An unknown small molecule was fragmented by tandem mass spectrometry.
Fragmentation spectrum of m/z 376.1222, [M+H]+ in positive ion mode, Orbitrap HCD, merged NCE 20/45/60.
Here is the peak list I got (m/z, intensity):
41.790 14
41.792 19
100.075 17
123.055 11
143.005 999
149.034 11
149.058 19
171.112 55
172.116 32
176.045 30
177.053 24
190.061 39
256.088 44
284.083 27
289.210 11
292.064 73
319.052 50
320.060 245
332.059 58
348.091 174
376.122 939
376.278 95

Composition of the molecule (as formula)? C19H19ClFN3O2
Report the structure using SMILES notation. CCOc1cc2c(NCc3c(F)cccc3Cl)ncnc2cc1OCC
